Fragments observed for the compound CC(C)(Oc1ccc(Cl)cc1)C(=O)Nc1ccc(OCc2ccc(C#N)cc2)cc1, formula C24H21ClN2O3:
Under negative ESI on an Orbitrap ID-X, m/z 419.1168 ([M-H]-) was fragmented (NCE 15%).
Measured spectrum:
pic 419.1155 / 153
pic 303.0655 / 1000
pic 217.0290 / 87
pic 175.0633 / 112
